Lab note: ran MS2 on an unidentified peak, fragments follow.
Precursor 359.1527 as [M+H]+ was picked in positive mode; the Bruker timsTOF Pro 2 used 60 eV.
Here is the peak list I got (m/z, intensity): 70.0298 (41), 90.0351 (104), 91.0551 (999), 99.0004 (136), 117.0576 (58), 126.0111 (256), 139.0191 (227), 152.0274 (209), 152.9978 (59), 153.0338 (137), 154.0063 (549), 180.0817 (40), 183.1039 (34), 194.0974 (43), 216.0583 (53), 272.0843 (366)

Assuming [M+H]+, subtracting the adduct gives 359.1527 - 1.0073 = 358.1454 Da for the neutral.
formula_candidates=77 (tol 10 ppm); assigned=C20H23ClN2O2; error=+1.7 ppm; rdbe=10
Working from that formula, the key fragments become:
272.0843 C16H15ClNO+, loss of morpholine (C4H9NO)
154.0063 C7H5ClNO+, loss of C13H19NO
152.0274 C8H7ClN+, loss of C12H17NO2
126.0111 C6H5ClN+, loss of C14H19NO2
117.0576 C8H7N+, loss of C12H17ClNO2
91.0551 C7H7+, loss of C13H17ClN2O2; benzyl/tropylium
90.0351 C6H4N+, loss of C14H20ClNO2
It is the C20H23ClN2O2 compound drawn as c1(NCCCc2ccccc2)ccc(C(=O)N2CCOCC2)c(Cl)c1.
